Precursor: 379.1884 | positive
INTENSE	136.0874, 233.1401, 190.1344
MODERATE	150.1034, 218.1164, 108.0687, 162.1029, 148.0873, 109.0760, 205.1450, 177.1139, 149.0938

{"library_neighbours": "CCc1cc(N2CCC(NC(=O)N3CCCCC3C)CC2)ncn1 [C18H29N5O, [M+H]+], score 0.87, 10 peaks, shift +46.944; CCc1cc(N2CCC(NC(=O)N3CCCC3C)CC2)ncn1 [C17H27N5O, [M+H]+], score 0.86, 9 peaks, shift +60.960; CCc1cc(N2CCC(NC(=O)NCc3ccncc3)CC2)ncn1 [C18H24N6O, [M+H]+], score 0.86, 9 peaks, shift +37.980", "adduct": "[M+H]+", "formula": "C20H22N6O2", "fragments": "233.1401 C12H17N4O+; 190.1344 C11H16N3+; 136.0874 C7H10N3+", "smiles": "CCc1cc(N2CCC(NC(=O)c3cc(-c4cccnc4)on3)CC2)ncn1", "instrument": "Bruker timsTOF Pro 2", "collision_energy": "60 eV", "ccs": "204.2"}
